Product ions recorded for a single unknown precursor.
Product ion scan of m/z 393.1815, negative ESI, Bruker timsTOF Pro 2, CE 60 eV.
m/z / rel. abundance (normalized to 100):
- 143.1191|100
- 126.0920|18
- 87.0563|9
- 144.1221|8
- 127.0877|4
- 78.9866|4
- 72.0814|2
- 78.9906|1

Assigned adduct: [M+HCOO]-. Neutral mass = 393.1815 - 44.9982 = 348.1833 Da.
40 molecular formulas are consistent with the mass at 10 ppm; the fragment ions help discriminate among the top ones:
C14H28N4O4S +0.5 ppm, 95%
C13H26FN6O2P -1.7 ppm, 95%
C17H27F3N2S -4.0 ppm, 95%
C15H29FN4S2 +4.4 ppm, 95%
C10H24N10O2S +8.2 ppm, 95%
NOTE: C14H28N4O4S and C17H27F3N2S tie on coverage -> reporting C14H28N4O4S (+0.5 ppm, RDBE 3)
Fragment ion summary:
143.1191 C7H15N2O-, loss of C8H14N2O5S
127.0877 C6H11N2O-, loss of C9H18N2O5S
126.0920 C7H12NO-, loss of C8H17N3O5S
87.0563 C3H7N2O-, loss of C12H22N2O5S
78.9866 CH3O2S-, loss of C14H26N4O4
The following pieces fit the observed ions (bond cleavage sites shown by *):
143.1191 *NC(C)C(=O)NC(C)CC
126.0920 *C(C)C(=O)NC(C)CC
78.9866 *S(C)(=O)=O
Correct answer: CCC(C)NC(=O)C(C)NC(=O)NC1CCN(S(C)(=O)=O)CC1 with formula C14H28N4O4S
